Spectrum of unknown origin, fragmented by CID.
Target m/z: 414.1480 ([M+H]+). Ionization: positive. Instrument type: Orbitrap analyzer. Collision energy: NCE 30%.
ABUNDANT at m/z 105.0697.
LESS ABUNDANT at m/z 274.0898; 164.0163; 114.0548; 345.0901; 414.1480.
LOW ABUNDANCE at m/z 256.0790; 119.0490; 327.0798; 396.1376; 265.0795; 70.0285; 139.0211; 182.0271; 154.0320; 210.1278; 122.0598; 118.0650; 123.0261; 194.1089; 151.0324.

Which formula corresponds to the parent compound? C21H23N3O4S. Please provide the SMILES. Cc1cccc(CN2N=C(C(=O)N3CCOCC3)S(=O)(=O)c3ccc(C)cc32)c1.
